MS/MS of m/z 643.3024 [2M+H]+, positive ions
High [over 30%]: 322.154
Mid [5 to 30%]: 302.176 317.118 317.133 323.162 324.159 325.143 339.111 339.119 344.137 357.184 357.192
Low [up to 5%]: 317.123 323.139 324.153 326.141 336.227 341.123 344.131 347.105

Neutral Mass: 321.1477
Formula: C19H19N3O2
Fragments: 322.154 C19H20N3O2+
Instrument: Bruker timsTOF Pro 2
Collision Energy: 20 eV
Ccs: 250.2
